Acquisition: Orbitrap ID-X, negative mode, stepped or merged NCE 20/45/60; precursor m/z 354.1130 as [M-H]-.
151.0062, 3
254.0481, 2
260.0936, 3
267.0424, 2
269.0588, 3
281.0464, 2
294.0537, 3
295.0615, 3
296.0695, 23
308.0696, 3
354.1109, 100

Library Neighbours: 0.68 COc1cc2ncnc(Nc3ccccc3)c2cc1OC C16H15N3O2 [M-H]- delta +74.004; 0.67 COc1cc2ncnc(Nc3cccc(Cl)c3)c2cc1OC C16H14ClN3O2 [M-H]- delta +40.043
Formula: C18H18ClN5O
Precursor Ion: C18H17ClN5O-
Smiles: OCCCNc1cc(-c2ccnc(Nc3cccc(Cl)c3)n2)ccn1
